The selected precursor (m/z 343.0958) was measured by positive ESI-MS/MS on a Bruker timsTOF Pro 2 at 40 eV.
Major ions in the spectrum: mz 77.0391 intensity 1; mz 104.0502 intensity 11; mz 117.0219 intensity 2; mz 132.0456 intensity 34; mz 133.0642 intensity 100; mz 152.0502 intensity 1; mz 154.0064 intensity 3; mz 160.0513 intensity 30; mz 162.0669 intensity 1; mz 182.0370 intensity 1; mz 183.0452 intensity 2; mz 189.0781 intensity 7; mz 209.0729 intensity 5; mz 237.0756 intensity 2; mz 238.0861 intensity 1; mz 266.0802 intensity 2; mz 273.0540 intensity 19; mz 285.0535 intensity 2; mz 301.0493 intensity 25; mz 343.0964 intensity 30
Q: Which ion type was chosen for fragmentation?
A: [M+H]+
Q: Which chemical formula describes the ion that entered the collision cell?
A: C17H16ClN4O2+
Q: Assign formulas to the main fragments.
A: 160.0513 C8H6N3O+, 133.0642 C9H9O+, 132.0456 C8H6NO+
Q: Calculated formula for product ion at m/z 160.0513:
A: C8H6N3O+
Q: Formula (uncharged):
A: C17H15ClN4O2
Q: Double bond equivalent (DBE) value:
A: 12
Q: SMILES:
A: CC1CN(C(=O)c2ccc3c(c2)nnn3C)c2cc(Cl)ccc2O1
Q: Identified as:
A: 6-chloro-2-methyl-4-(1-methyl-1H-1,2,3-benzotriazole-5-carbonyl)-3,4-dihydro-2H-1,4-benzoxazine
